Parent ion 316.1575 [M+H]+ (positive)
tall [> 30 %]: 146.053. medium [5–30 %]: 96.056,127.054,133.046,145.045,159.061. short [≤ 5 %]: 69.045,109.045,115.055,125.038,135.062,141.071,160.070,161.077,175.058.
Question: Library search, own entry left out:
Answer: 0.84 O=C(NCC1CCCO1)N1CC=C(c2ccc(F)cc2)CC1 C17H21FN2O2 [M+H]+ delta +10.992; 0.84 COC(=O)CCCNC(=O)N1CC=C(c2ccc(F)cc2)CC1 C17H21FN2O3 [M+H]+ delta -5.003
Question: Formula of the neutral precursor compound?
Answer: C16H18FN5O
Question: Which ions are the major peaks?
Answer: 146.053 C10H7F+, 145.045 C10H6F+, 133.046 C9H6F+, 127.054 C10H7+, 96.056 C4H6N3+
Question: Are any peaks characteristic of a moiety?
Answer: 109.045 = fluorobenzyl
Question: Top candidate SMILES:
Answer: Cn1cnc(CNC(=O)N2CC=C(c3ccc(F)cc3)CC2)n1
Question: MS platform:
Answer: Bruker timsTOF Pro 2
Question: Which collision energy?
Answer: 60 eV
Question: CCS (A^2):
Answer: 179.5
